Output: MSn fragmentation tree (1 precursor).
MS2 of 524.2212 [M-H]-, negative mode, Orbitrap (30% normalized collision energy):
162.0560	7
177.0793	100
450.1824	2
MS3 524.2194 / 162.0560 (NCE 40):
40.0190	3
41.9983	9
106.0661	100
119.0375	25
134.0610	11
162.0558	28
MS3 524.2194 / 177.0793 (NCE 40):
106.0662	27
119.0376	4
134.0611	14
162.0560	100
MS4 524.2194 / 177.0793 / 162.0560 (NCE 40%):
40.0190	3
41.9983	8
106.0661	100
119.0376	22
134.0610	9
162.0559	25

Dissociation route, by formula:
C31H30N3O5-, minus C22H22N2O3 gives C9H8NO2-
C31H30N3O5-, minus C21H19N2O3 gives C10H11NO2-, minus CH3 gives C9H8NO2-
Q: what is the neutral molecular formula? C31H31N3O5. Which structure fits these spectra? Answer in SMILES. c1c(NC(C)=O)cc(C)c(OCc2cc(C3Nc4ccccc4C(=O)N3Cc3ccco3)ccc2OC)c1C.
